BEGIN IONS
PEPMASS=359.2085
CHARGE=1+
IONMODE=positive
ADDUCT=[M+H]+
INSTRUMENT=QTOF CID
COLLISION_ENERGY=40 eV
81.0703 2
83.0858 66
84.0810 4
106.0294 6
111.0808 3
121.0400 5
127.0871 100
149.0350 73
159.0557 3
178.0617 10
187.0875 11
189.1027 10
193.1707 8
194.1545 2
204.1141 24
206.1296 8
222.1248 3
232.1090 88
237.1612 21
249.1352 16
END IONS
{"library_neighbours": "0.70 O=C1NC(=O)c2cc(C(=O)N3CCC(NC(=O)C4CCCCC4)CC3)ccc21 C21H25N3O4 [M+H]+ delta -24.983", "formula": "C19H26N4O3", "smiles": "NC(=O)c1ccc(C(=O)N2CCC(NC(=O)C3CCCCC3)CC2)cn1", "name": "5-(4-cyclohexaneamidopiperidine-1-carbonyl)pyridine-2-carboxamide"}
